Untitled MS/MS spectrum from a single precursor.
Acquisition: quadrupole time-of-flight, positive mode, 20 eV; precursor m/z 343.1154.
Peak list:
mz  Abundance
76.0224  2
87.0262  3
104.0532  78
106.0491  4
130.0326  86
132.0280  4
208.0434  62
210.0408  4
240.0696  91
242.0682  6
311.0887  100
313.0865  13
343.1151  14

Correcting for [M+H]+, the parent compound comes out at 343.1154 - 1.0073 = 342.1081 Da.
Entry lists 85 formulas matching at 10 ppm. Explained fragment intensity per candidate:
C13H16F2N6OS +2.0 ppm, 95%
C15H22N2O3S2 +2.7 ppm, 96%
C12H21ClF2N4OS -3.3 ppm, 74%
Result: C15H22N2O3S2 (+2.7 ppm, RDBE 6). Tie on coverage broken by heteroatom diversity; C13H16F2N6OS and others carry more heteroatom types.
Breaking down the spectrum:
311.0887 C14H19N2O2S2+, loss of methanol (CH4O)
240.0696 C11H14NO3S+, loss of C4H9NS
208.0434 C10H10NO2S+, loss of C5H13NOS
130.0326 C5H8NOS+, loss of C10H15NO2S
104.0532 C4H10NS+, loss of C11H13NO3S
So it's COC(=O)c1cc(C(C)(C)C)sc1NC(=O)N1CCSCC1, which fits C15H22N2O3S2.
